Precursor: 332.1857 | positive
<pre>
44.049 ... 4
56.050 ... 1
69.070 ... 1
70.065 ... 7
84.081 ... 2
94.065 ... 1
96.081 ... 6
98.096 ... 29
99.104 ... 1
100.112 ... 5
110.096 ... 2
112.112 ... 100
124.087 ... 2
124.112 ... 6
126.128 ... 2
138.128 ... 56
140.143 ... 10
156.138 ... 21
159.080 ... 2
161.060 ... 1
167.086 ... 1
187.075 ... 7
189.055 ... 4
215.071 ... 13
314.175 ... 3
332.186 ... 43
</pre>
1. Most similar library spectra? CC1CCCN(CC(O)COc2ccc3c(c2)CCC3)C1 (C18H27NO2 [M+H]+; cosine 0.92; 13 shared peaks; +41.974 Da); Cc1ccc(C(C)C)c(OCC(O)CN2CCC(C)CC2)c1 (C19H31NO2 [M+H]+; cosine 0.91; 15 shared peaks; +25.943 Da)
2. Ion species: [M+H]+
3. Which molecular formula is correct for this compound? C19H25NO4
4. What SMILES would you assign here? Cc1cc(=O)oc2cc(OCC(O)CN3CCC(C)CC3)ccc12
5. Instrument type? Orbitrap ID-X
6. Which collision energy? NCE 45%
